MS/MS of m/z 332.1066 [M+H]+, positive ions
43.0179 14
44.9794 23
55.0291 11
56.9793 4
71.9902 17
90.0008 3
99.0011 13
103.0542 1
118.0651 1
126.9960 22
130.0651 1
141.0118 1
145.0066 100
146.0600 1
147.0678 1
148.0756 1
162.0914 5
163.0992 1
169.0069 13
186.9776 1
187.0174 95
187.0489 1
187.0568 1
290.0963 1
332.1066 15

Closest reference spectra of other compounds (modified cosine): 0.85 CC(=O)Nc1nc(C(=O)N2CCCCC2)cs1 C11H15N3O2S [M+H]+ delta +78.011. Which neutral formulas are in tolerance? C16H17N3O3S (+0.8 ppm), C16H15ClFN5 (-2.0 ppm), C10H23Cl2N5OS (-2.2 ppm); 35 CHNOPSFCl formulas within 5 ppm. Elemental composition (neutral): C16H17N3O3S. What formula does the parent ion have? C16H18N3O3S+. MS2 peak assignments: 169.0069 C6H5N2O2S+; 126.9960 C4H3N2OS+; 43.0179 C2H3O+. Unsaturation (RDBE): 10. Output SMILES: COc1cccc2c1N(C(=O)c1csc(NC(C)=O)n1)CCC2. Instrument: Orbitrap ID-X, MSn scans merged into one pseudo-MS2. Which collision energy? NCE 20/30/40/60 merged.
